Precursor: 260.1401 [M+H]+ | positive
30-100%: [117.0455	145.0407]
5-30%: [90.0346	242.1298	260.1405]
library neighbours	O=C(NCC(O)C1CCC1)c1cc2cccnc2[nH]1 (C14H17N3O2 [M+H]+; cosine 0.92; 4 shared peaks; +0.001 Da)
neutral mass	259.1321
formula	C14H17N3O2
rdbe	8
groups	amide, alcohol, benzene ring, pyrrolidine, pyrazole
name	3-ethyl-1-(1H-indazole-5-carbonyl)pyrrolidin-3-ol
smiles	CCC1(O)CCN(C(=O)c2ccc3[nH]ncc3c2)C1
instrument	Bruker timsTOF Pro 2
collision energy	stepped 20/40/60 eV
ccs	161.3
